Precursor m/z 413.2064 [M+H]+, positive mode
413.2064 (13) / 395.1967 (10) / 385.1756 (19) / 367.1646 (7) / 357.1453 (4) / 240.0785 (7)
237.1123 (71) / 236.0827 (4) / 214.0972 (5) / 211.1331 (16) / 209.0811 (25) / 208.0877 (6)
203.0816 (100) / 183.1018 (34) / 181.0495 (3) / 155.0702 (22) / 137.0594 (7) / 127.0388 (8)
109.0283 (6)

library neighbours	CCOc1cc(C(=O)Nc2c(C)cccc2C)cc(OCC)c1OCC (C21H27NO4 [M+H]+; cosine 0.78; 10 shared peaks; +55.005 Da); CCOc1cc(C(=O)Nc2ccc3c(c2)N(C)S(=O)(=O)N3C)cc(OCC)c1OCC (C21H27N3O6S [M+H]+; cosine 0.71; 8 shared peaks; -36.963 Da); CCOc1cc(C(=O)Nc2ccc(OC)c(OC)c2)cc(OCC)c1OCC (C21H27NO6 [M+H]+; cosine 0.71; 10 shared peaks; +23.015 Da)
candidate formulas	C13H26F2N8O5 (-0.7 ppm), C23H28N2O5 (-1.7 ppm), C13H30Cl2N10O (+2.5 ppm), C21H27F3N2O3 (+4.2 ppm), C18H32Cl2F2N4 (+4.6 ppm); 49 CHNOPSFCl formulas within 5 ppm
formula	C23H28N2O5
fragments	395.1967 C23H27N2O4+; 385.1756 C21H25N2O5+; 367.1646 C21H23N2O4+; 237.1123 C13H17O4+; 211.1331 C12H19O3+; 209.0811 C11H13O4+; 203.0816 C11H11N2O2+; 183.1018 C10H15O3+
neutral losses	H2O (water) to 395.1967, C2H4 (ethylene) to 385.1756, C2H6O (ethanol) to 367.1646
smiles	CCOc1cc(C(=O)Nc2cccc(N3CCCC3=O)c2)cc(OCC)c1OCC
instrument	Orbitrap ID-X
collision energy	NCE 30%
